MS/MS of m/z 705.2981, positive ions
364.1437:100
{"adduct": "[2M+Na]+", "formula": "C19H20FN3O2", "fragments": "364.1437 C19H20FN3NaO2+", "instrument": "Bruker timsTOF Pro 2", "collision_energy": "60 eV", "ccs": "272.2"}
